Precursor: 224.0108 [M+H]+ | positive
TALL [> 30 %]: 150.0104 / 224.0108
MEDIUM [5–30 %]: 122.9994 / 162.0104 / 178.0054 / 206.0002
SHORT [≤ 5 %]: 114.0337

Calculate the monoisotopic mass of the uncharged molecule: 223.0036. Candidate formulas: C9H6NO4P (+0.4 ppm), C10H6ClNO3 (-0.4 ppm), C6H4F3N3OS (+3.6 ppm); 11 CHNOPSFCl formulas within 5 ppm. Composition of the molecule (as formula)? C10H6ClNO3. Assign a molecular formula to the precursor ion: C10H7ClNO3+. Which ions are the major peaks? 206.0002 C10H5ClNO2+; 178.0054 C9H5ClNO+; 162.0104 C9H5ClN+; 150.0104 C8H5ClN+. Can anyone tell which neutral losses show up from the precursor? H2O (water) to 206.0002; CH2O2 (formic acid (or H2O + CO)) to 178.0054. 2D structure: O=C(O)c1c[nH]c2ccc(Cl)cc2c1=O. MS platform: Orbitrap ID-X. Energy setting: stepped or merged NCE 20/60.
